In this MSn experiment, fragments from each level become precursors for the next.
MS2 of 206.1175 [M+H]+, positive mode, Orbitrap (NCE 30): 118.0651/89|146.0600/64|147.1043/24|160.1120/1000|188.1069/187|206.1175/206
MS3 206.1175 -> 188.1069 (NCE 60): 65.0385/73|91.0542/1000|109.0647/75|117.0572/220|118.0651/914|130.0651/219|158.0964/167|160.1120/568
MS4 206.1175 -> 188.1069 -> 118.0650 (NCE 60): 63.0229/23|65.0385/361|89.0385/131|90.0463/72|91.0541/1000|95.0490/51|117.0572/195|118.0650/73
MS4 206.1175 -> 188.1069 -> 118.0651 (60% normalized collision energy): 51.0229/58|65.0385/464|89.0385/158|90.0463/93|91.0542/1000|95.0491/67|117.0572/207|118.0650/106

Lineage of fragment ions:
C12H16NO2+ -(H2O)-> C12H14NO+ -(C4H6O)-> C8H8N+
C12H16NO2+ -(H2O)-> C12H14NO+ -(C4H6O)-> C8H8N+
Question: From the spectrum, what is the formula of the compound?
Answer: C12H15NO2
Question: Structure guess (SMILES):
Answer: c1(CC(=O)O)ccccc1N1CCCC1
